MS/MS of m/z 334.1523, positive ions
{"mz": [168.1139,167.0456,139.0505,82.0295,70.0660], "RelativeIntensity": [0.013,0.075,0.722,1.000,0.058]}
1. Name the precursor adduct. [M+H]+
2. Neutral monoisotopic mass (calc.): 333.1437
3. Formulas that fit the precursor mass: C10H22F3N5O2S (+1.2 ppm), C15H25ClFN3S (+2.5 ppm), C15H19N5O4 (+4.0 ppm), C8H24FN7O2S2 (+10.0 ppm); 47 CHNOPSFCl formulas within 10 ppm
4. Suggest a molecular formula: C15H19N5O4
5. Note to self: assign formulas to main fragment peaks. 167.0456 C7H7N2O3+; 139.0505 C6H7N2O2+; 82.0295 C4H4NO+; 70.0660 C4H8N+
6. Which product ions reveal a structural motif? 70.0660 = pyrrolinium (proline/pyrrolidine immonium)
7. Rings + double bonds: 9
8. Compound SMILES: c1cn(CC(=O)N2CCCC2c2noc(CC)n2)c(=O)n(C)c1=O
9. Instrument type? Bruker timsTOF Pro 2
10. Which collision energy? 40 eV
